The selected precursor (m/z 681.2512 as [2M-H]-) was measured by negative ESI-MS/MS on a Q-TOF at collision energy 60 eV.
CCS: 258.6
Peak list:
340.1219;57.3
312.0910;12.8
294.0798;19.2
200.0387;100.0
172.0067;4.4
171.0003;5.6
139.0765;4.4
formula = C16H23NO5S
smiles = CCOc1cccc(S(=O)(=O)NCC2CCC(C(=O)O)CC2)c1
